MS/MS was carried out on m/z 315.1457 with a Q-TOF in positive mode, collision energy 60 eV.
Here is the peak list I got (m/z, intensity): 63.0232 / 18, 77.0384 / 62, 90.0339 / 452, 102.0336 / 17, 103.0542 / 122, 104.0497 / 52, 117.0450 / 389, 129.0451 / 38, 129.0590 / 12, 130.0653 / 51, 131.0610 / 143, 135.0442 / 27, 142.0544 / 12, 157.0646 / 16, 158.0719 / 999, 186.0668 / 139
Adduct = [M+H]+
Formula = C16H18N4O3
Rdbe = 10
Groups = carboxylic acid; amide; benzene ring; piperidine
Smiles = Cc1nnc(-c2ccc(C(=O)N3CCCC(C(=O)O)C3)cc2)[nH]1
